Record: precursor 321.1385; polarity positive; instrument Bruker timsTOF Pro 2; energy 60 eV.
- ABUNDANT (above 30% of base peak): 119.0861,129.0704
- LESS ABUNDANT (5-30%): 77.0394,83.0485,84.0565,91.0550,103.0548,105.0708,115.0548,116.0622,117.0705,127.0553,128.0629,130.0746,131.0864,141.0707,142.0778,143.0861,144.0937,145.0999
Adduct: [M+H]+
Formula: C15H20N4O2S
Smiles: Cc1ccc(C2CCN(S(=O)(=O)c3nncn3C)C2)c(C)c1
